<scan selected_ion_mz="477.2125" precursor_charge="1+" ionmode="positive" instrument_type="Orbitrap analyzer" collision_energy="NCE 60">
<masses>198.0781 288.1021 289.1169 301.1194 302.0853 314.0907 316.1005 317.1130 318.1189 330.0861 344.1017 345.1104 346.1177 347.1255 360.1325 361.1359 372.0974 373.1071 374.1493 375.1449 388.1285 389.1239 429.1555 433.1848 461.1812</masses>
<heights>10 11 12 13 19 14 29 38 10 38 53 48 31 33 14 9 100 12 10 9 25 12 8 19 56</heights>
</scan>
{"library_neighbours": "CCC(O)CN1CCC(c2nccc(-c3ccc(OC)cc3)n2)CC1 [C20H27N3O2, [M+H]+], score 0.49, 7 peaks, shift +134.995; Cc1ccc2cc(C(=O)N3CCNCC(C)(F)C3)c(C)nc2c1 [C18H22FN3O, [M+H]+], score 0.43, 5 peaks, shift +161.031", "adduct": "[M+H]+", "formula": "C26H28N4O5", "fragments": "461.1812 C25H25N4O5+; 388.1285 C22H18N3O4+; 372.0974 C21H14N3O4+; 346.1177 C20H16N3O3+; 344.1017 C20H14N3O3+", "groups": "amide; methoxy; benzene ring; pyridine; pyrazole", "smiles": "COCCCNC(=O)c1cc(-c2ccc(OC)c(OC)c2)nc2n[nH]c(-c3ccc(OC)cc3)c12"}
